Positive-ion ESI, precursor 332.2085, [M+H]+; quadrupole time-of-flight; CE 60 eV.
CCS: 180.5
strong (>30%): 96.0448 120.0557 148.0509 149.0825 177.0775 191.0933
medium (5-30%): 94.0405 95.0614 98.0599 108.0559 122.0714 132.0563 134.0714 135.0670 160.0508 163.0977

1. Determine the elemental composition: C17H25N5O2
2. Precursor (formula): C17H26N5O2+
3. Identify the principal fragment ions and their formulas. 191.0933 C9H11N4O+; 177.0775 C8H9N4O+; 149.0825 C7H9N4+; 148.0509 C7H6N3O+; 120.0557 C6H6N3+
4. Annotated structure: NC(=O)CN(CCC1CCCCC1)Cc1cc(=O)n2nccc2[nH]1
